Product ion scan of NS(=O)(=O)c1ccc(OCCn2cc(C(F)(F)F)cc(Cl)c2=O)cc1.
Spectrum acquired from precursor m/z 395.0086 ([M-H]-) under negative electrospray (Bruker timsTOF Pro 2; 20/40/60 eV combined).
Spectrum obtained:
m/z 93.035 | 10 = C6H5O-; 107.038 | 84; 170.999 | 19; 172.007 | 100 = C6H6NO3S-; 195.978 | 90 = C6H2ClF3NO-; 334.987 | 4; 395.008 | 74 = C14H11ClF3N2O4S-
CCS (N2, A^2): 189.5
